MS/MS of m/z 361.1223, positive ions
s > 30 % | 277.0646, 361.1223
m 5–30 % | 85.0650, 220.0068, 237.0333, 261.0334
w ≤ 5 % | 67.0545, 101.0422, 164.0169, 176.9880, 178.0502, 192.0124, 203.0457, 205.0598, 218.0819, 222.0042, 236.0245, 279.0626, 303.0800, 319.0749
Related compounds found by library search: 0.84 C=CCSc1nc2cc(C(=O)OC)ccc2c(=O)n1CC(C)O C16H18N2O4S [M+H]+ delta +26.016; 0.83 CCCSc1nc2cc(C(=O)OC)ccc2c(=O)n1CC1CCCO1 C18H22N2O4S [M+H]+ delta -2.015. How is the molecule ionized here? [M+H]+. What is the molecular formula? C18H20N2O4S. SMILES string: C=CCSc1nc2cc(C(=O)OC)ccc2c(=O)n1CC1CCCO1. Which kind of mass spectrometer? Bruker timsTOF Pro 2. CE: 20/40/60 eV combined. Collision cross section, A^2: 183.8.
